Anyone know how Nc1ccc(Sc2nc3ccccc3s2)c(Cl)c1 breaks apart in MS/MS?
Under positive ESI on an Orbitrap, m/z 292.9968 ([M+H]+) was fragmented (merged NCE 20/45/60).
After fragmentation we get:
strong (>30%): 127.0182 [C6H6ClN+] 292.9977 [C13H10ClN2S2+]
medium (5-30%): 157.9826 [C6H5ClNS+] 165.9781 [C7H4NS2+] 257.0206 [C13H9N2S2+]
weak (<5%): 108.0028 [C6H4S+] 166.9860 [C7H5NS2+] 260.0172
